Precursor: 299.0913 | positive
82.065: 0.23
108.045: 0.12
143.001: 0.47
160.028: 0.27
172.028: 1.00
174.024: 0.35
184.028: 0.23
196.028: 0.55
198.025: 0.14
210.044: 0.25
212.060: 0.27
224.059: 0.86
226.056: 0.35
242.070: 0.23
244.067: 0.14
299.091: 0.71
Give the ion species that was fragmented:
[M+H]+
Possible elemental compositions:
C12H15ClN4O3 (+2.5 ppm), C10H11FN6O4 (+4.8 ppm), C8H19N4O4PS (-8.2 ppm), C11H12F2N6S (+9.4 ppm); 50 CHNOPSFCl formulas within 10 ppm
MolecularFormula:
C12H15ClN4O3
Determine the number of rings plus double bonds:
7
Proposed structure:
c1(OC)ncc(Cl)c(N2CCC3OCC(=O)NC3C2)n1
Which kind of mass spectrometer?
Bruker timsTOF Pro 2
Which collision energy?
40 eV
Collision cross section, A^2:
160.2
